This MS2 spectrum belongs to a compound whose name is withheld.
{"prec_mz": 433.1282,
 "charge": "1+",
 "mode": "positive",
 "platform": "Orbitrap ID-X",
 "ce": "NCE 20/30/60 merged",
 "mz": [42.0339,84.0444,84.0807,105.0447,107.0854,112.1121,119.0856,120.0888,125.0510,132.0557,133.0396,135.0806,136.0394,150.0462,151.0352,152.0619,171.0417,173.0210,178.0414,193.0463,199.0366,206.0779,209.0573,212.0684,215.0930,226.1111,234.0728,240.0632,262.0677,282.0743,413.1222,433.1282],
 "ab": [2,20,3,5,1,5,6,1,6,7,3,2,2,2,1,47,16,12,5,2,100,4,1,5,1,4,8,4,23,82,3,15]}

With [M+H]+ as the ion type, we get M = 433.1282 - 1.0073 = 432.1209.
Elemental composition C21H16F4N4O2 (0.0 ppm, RDBE 14), picked from 131 formulas within 5 ppm.
Formulas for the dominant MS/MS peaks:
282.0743 C14H11F3NO2+, loss of C7H6FN3
262.0677 C14H10F2NO2+, loss of C7H7F2N3
234.0728 C13H10F2NO+, loss of C8H7F2N3O
199.0366 C10H6F3O+, loss of C11H11FN4O
171.0417 C9H6F3+, loss of C12H11FN4O2
152.0619 C7H7FN3+, loss of C14H10F3NO2
84.0444 C4H6NO+, loss of C17H11F4N3O
Fragments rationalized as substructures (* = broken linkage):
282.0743 *C(=O)C1=C(C)NC(=O)CC1c1ccc(C(F)(F)F)cc1
199.0366 *C(=O)CC(*)c1ccc(C(F)(F)F)cc1
171.0417 *CC(*)c1ccc(C(F)(F)F)cc1
152.0619 *Nc1cc2cn[nH]c2cc1F
Taken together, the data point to CC1=C(C(=O)Nc2cc3cn[nH]c3cc2F)C(c2ccc(C(F)(F)F)cc2)CC(=O)N1 (C21H16F4N4O2).
Based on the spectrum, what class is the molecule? Benzene and substituted derivatives / Trifluoromethylbenzenes
